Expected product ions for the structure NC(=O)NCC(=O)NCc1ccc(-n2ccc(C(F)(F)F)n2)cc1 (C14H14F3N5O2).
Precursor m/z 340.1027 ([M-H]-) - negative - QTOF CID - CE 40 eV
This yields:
strong (>30%): 211.0495
medium (5-30%): 116.0518 297.0956 297.1071
weak (<5%): 83.0242 135.0160 135.0228 143.0632 183.0077
Collision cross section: 190.8
